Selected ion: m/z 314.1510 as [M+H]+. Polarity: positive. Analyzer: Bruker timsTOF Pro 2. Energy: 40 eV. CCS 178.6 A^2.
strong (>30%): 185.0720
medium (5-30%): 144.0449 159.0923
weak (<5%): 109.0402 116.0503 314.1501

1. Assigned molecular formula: C17H19N3O3
2. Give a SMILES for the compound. Cc1nn(-c2ccccc2)cc1C(=O)NC1CCC(C(=O)O)C1
